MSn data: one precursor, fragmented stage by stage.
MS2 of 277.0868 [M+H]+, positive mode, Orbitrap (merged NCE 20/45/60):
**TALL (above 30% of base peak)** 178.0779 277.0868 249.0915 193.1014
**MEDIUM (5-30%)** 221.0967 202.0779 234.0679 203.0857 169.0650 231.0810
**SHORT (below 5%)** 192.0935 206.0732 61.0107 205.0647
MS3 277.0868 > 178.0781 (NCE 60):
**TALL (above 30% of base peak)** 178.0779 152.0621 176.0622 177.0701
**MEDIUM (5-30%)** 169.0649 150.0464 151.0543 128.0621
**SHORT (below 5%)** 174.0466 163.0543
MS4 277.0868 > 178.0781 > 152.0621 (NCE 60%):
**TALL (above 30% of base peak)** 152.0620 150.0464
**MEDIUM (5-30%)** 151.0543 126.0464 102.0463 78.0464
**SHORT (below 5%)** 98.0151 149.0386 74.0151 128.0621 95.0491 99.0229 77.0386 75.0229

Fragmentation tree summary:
C18H13O3+ -(C4H3O3)-> C14H10+ -(C2H2)-> C12H8+
FORMULA: C18H12O3
SMILES: Cc1coc2c1C(=O)C(=O)c1c-2ccc2c(C)cccc12
NAME: Tanshinone I
MAIN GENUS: Salvia
